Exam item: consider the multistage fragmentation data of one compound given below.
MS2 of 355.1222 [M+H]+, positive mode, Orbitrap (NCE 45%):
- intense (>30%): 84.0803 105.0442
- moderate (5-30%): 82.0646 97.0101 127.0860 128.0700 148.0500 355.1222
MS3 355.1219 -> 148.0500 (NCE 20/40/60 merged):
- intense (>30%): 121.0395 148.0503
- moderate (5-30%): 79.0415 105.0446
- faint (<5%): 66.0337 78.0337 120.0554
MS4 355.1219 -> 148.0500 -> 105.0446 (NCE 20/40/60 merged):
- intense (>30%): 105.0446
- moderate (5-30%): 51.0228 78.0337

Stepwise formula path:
C18H19N4O2S+ -(C11H13NOS)-> C7H6N3O+ -(CHNO)-> C6H5N2+
1. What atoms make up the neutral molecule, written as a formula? C18H18N4O2S
2. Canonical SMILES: O=C(Cc1ccsc1)N1CCCCC1c1nc(-c2ccncc2)no1
3. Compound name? 1-{2-[3-(PYRIDIN-4-YL)-1,2,4-OXADIAZOL-5-YL]PIPERIDIN-1-YL}-2-(THIOPHEN-3-YL)ETHAN-1-ONE
